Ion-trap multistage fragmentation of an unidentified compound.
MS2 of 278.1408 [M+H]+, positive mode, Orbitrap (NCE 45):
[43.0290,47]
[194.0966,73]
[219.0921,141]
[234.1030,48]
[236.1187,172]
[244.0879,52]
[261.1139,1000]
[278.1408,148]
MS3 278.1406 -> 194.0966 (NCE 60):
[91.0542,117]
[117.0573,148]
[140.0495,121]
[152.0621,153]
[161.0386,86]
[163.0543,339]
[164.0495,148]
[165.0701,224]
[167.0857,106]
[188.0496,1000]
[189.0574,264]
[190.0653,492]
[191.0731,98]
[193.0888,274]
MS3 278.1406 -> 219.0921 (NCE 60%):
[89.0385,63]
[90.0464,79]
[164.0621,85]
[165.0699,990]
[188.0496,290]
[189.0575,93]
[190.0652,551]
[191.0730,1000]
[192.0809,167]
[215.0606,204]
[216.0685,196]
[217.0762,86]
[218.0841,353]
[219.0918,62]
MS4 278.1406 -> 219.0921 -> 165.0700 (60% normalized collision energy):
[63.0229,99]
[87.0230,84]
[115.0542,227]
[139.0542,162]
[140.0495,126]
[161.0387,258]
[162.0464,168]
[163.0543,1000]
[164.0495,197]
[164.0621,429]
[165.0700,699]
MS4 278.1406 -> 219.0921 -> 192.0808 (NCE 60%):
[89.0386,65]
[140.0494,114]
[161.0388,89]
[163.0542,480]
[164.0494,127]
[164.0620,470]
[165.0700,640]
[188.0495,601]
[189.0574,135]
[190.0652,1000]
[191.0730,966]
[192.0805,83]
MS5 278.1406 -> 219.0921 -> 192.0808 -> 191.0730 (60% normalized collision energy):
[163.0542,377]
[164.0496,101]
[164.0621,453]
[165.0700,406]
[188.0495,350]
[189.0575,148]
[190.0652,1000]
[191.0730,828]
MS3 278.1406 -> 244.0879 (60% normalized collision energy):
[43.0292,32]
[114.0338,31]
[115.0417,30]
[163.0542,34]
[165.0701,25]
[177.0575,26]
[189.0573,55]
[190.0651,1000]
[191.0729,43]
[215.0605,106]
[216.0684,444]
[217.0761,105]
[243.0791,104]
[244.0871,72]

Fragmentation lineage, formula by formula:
C16H16N5+ -(C2H4N4)-> C14H12N+
C16H16N5+ -(CH5N3)-> C15H11N2+ -(C2H2N2)-> C13H9+
C16H16N5+ -(CH5N3)-> C15H11N2+ -(CHN)-> C14H10N+ -(H)-> C14H9N+
C16H16N5+ -(H6N2)-> C16H10N3+
Which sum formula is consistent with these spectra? C16H15N5. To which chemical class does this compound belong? Organoheterocyclic compounds > Indoles and derivatives > Indoles. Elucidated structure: N=C(N)c1ccc(-c2cc3ccc(C(=N)N)cc3[nH]2)cc1. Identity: dapi.
